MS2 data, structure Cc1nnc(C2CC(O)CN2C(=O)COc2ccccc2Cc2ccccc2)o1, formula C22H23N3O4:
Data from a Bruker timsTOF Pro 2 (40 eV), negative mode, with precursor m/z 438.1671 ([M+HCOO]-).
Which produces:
223.076 100 C15H11O2-
248.072 19
91.030 9 C5H3N2-
156.081 6
